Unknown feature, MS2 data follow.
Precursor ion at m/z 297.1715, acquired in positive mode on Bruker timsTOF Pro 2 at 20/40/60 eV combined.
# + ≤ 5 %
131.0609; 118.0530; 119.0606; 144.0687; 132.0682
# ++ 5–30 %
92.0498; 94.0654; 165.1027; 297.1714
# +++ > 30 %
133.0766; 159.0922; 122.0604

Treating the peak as [M+H]+ leaves a neutral of 297.1715 - 1.0073 = 296.1642 Da.
The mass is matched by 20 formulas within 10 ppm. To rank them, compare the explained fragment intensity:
C17H20N4O +1.7 ppm, 99%
C14H21FN4O2 -2.1 ppm, 99%
C15H25N2O2P -3.9 ppm, 99%
Coverage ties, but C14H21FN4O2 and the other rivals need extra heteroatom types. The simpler C17H20N4O is right (+1.7 ppm; RDBE 10).
Fragment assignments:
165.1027 C9H13N2O+, loss of C8H8N2
159.0922 C10H11N2+, loss of C7H10N2O
133.0766 C8H9N2+, loss of C9H12N2O
131.0609 C8H7N2+, loss of C9H14N2O
122.0604 C7H8NO+, loss of C10H13N3
94.0654 C6H8N+, loss of C11H13N3O
92.0498 C6H6N+, loss of C11H15N3O
Bond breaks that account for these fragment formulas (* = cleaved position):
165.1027 *C(C)NCc1ccc(OC)nc1
159.0922 *C(C)c1nc2ccccc2n1C
133.0766 *c1nc2ccccc2n1C
131.0609 *c1nc2ccccc2n1C
Verdict: COc1ccc(CNC(C)c2nc3ccccc3n2C)cn1 (formula C17H20N4O).
